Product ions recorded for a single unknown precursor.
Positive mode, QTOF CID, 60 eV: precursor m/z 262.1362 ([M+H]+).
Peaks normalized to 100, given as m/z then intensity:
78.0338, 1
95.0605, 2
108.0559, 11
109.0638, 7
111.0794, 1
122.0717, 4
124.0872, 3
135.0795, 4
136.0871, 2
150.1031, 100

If [M+H]+ is correct, the neutral compound is 262.1362 - 1.0073 = 261.1289 Da.
11 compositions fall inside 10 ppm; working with C14H16FN3O (+4.5 ppm; RDBE 8).
Annotated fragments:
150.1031 C8H12N3+, loss of C6H5FO
124.0872 C6H10N3+, loss of C8H7FO
122.0717 C6H8N3+, loss of C8H9FO
108.0559 C5H6N3+, loss of C9H11FO
Substructure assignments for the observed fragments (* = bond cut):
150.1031 *C(C)c1nnc2n1CCCC2
124.0872 *c1nnc2n1CCCC2
122.0717 *c1nnc2n1CCCC2
Output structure CC(Oc1ccccc1F)c1nnc2n1CCCC2, formula C14H16FN3O.
